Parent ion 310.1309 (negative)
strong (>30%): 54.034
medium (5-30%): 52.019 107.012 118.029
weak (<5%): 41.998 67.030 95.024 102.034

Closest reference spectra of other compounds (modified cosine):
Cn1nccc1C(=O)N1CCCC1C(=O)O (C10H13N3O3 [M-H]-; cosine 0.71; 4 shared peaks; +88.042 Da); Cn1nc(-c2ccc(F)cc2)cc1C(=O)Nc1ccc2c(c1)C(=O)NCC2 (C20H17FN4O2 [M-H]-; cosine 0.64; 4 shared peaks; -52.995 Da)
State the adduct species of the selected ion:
[M-H]-
Neutral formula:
C16H17N5O2
Which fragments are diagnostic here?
41.998 = cyanate
Molecular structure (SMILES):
n1cc(NC(=O)c2cc(-c3ccc(OC)cc3)nn2C)cn1C
Which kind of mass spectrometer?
Orbitrap ID-X
Which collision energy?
NCE 60
